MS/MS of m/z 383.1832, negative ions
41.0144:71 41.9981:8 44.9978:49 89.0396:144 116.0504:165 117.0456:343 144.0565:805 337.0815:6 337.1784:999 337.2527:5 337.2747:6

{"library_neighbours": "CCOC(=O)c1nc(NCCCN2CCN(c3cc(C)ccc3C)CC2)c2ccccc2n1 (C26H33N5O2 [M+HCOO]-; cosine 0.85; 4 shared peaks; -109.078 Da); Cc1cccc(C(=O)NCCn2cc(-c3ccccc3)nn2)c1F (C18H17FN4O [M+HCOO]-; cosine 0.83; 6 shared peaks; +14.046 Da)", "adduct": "[M+HCOO]-", "candidate_formulas": "C10H26N8O3S (+0.4 ppm), C23H24F2 (+1.2 ppm), C18H22N6O (-1.5 ppm), C15H28F2N2O2S (+3.1 ppm); 19 CHNOPSFCl formulas within 5 ppm", "formula": "C18H22N6O", "smiles": "CC(C)c1cc(C(=O)NCCn2cc(-c3ccccc3)nn2)n(C)n1", "instrument": "Orbitrap ID-X, MSn scans merged into one pseudo-MS2", "collision_energy": "NCE 15/20/40/60 merged"}
